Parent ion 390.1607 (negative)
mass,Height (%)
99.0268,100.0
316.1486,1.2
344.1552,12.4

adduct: [M+HCOO]-
formula: C17H23N5OS
fragments: 344.1552 C17H22N5OS-
smiles: CCCc1nnsc1C(=O)NCC1CCN(c2ccncc2)CC1
instrument: Orbitrap ID-X
collision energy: NCE 20%
